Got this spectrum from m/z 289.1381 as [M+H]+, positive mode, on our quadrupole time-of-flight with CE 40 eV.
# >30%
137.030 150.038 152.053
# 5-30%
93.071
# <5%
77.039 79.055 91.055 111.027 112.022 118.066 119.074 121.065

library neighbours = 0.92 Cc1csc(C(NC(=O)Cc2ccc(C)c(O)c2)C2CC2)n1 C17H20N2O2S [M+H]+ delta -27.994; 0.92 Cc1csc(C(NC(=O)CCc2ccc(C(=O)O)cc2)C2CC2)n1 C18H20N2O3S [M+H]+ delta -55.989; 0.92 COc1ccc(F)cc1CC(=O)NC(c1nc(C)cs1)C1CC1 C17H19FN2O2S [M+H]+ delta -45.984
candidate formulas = C15H25ClOS (-2.2 ppm), C10H19F3N2O4 (+3.9 ppm), C16H20N2OS (+4.1 ppm), C10H23Cl2FN4 (+8.5 ppm), C13H16N6O2 (-9.2 ppm); 28 CHNOPSFCl formulas within 10 ppm
formula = C16H20N2OS
smiles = Cc1csc(C(NC(=O)C2CC3C=CC2C3)C2CC2)n1
name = N-[cyclopropyl(4-methyl-1,3-thiazol-2-yl)methyl]bicyclo[2.2.1]hept-5-ene-2-carboxamide
